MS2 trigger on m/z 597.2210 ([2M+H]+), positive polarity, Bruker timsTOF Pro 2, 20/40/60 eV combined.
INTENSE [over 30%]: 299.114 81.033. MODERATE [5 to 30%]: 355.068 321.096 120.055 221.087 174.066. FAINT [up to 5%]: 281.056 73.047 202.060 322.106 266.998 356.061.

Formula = C15H14N4O3
Precursor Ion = C30H29N8O6+
Rdbe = 11
Groups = amide; pyridine; furan
Smiles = O=C(CCc1nc(-c2ccccn2)no1)NCc1ccco1
Name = N-[(furan-2-yl)methyl]-3-[3-(pyridin-2-yl)-1,2,4-oxadiazol-5-yl]propanamide
